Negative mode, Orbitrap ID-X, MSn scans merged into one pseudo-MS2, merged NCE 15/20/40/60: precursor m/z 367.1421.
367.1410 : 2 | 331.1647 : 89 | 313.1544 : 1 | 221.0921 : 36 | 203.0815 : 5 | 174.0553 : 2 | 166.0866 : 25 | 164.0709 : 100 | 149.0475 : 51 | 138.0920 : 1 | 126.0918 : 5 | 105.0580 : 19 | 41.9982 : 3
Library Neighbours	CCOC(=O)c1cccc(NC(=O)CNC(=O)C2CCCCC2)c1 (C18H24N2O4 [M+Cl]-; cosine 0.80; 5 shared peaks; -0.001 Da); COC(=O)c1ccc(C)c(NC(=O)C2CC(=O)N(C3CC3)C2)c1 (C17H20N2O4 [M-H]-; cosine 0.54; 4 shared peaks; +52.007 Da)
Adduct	[M+Cl]-
Candidate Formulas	C18H27ClF2O (+2.6 ppm), C9H23F3N8S (+2.6 ppm), C18H24N2O4 (-2.7 ppm); 18 CHNOPSFCl formulas within 5 ppm
Formula	C18H24N2O4
Fragments	331.1647 C18H23N2O4-, 221.0921 C11H13N2O3-, 166.0866 C9H12NO2-, 164.0709 C9H10NO2-, 105.0580 C7H7N-
Diagnostic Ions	41.9982 = cyanate
Smiles	COC(=O)c1ccc(NC(=O)CNC(=O)C2CCCCC2)c(C)c1
